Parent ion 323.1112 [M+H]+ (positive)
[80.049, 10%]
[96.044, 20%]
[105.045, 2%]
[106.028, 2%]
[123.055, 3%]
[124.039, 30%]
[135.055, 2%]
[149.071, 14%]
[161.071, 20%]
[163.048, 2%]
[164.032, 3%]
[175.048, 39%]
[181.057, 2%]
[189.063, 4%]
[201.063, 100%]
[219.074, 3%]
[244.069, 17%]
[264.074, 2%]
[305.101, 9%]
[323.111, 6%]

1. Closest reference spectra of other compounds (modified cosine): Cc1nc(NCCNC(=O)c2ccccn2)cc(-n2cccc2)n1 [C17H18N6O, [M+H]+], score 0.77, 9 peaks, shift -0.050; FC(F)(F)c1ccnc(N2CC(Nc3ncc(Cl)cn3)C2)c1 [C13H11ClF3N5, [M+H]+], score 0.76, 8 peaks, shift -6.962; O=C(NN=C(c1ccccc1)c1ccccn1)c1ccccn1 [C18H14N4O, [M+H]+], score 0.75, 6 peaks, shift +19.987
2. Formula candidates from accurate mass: C15H13F3N4O (-0.7 ppm), C8H10F4N10 (+4.1 ppm), C12H19F5O2S (+4.1 ppm), C12H14N6O5 (+4.2 ppm), C10H22ClF2N2O3P (+4.5 ppm); 33 CHNOPSFCl formulas within 5 ppm
3. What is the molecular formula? C15H13F3N4O
4. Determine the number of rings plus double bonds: 10
5. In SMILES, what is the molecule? O=C(NC1CN(c2cc(C(F)(F)F)ccn2)C1)c1ccccn1
6. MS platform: Orbitrap ID-X
7. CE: 45% (normalized)
